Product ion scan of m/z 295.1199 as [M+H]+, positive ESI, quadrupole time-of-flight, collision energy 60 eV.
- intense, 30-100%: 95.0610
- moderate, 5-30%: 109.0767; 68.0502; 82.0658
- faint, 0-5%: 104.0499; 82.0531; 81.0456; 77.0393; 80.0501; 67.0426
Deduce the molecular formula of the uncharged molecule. C16H14N4O2
Substructures: benzene ring; furan; pyrazole
Q: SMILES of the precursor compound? Cn1cc(CCc2nc(-c3cc4ccccc4o3)no2)cn1
